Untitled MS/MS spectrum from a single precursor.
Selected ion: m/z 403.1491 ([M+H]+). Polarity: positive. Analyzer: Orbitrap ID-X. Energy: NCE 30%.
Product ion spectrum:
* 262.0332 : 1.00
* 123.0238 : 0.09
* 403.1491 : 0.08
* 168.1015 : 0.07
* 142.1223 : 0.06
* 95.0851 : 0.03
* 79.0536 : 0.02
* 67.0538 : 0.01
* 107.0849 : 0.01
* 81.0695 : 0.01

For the [M+H]+ case the neutral comes to 403.1491 - 1.0073 = 402.1418 Da.
Taking C21H23FN2O3S from the 77 candidates at 5 ppm (+1.2 ppm error, RDBE 11).
Observed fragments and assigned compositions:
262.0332 C13H9FNO2S+, loss of C8H15NO
168.1015 C9H14NO2+, loss of C12H10FNOS
142.1223 C8H16NO+, loss of C13H8FNO2S
123.0238 C7H4FO+, loss of C14H20N2O2S
For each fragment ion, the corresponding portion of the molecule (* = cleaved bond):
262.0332 *C(=O)c1sc(NC(=O)c2cccc(F)c2)cc1C
168.1015 *C(=O)N1CC(C2CCOCC2)C1
142.1223 *N1CC(C2CCOCC2)C1
123.0238 *C(=O)c1cccc(F)c1
So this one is 3-fluoro-N-{4-methyl-5-[3-(oxan-4-yl)azetidine-1-carbonyl]thiophen-2-yl}benzamide, C21H23FN2O3S, with SMILES c1ccc(C(=O)Nc2cc(C)c(C(=O)N3CC(C4CCOCC4)C3)s2)cc1F.
Other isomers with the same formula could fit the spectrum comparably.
